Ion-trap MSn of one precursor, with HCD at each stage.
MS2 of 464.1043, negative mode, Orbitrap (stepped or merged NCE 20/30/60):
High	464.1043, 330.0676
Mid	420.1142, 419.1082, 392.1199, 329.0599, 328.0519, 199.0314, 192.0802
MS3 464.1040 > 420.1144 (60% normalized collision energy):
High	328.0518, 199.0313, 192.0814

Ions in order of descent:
C29H19ClNO3- -(CO2)-> C28H19ClNO-
adduct	[M-H]-
formula	C29H20ClNO3
smiles	O=C(O)c1cccc(CN2C(=O)C(=C(c3ccccc3)c3ccc(Cl)cc3)c3ccccc32)c1
